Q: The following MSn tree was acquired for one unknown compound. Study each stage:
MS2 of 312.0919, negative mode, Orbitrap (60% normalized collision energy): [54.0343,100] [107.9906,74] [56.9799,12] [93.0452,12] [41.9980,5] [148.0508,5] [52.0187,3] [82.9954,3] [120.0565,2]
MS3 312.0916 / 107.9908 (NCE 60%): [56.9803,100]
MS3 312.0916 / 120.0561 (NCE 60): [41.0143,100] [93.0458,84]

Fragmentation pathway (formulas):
C15H14N5OS-, minus C9H8N2OS gives C6H6N3-
{"adduct": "[M-H]-", "formula": "C15H15N5OS", "smiles": "Cc1cc(CNC(=O)c2cc(-c3cccs3)nn2C)ncn1"}
